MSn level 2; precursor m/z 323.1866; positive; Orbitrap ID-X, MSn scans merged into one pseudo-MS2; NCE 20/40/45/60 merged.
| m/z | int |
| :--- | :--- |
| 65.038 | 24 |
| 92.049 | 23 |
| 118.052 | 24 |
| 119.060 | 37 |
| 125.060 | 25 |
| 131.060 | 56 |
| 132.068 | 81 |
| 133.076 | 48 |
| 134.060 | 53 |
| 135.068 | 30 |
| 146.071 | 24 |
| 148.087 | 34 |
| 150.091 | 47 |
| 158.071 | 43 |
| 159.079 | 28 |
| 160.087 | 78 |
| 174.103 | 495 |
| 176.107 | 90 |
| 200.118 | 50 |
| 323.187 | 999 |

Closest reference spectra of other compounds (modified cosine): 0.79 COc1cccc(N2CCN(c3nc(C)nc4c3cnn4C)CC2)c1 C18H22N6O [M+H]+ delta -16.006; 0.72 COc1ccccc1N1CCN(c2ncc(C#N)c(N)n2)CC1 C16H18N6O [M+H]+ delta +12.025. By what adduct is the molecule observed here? [M+H]+. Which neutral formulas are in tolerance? C19H22N4O (-0.1 ppm), C11H23F5N4O (+0.4 ppm), C9H20F2N10O (+1.1 ppm), C14H22F4N4 (+3.9 ppm); 13 CHNOPSFCl formulas within 5 ppm. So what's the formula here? C19H22N4O. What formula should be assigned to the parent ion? C19H23N4O+. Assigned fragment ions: 200.118 C12H14N3+; 176.107 C11H14NO+; 174.103 C10H12N3+; 160.087 C9H10N3+; 134.060 C8H8NO+; 133.076 C8H9N2+; 132.068 C8H8N2+; 131.060 C8H7N2+. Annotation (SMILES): c1cccc2c1nc(N1CCN(c3cccc(OC)c3)CC1)n2C. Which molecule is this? 2-[4-(3-methoxyphenyl)piperazin-1-yl]-1-methyl-1H-1,3-benzodiazole.
